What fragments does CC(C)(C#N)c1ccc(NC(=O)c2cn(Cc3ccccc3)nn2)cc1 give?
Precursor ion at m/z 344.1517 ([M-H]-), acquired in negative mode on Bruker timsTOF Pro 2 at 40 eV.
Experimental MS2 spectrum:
S [30-100%] at m/z 197.072 / 224.083 [C13H10N3O-].
M [5-30%] at m/z 184.077 / 128.049 [C9H6N-] / 156.082.
W [0-5%] at m/z 198.089 / 102.037 [C7H4N-] / 159.096.
CCS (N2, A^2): 202.0
